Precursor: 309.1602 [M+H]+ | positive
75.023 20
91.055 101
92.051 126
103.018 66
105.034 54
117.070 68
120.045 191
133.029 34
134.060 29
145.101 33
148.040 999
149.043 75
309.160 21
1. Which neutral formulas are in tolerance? C19H20N2O2 (+1.4 ppm), C18H25ClO2 (-4.5 ppm), C15H26ClFO3 (-8.2 ppm), C13H25ClN2O4 (+8.6 ppm); 26 CHNOPSFCl formulas within 10 ppm
2. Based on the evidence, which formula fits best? C19H20N2O2
3. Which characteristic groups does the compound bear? amide; benzene ring; pyrrolidine
4. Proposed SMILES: NC(=O)c1cccc(C(=O)N2CCC(Cc3ccccc3)C2)c1
5. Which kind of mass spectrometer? Bruker timsTOF Pro 2
6. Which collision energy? 40 eV
7. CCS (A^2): 174.5
